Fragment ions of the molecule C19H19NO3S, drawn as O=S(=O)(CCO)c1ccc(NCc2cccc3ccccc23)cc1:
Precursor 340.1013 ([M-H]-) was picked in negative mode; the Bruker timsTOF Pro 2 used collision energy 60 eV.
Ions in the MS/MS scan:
strong (>30%): 127.0558 [C10H7-] 246.0944
medium (5-30%): 102.0356 [C7H4N-] 120.0457
weak (<5%): 63.9612 [O2S-]
Collision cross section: 185.8
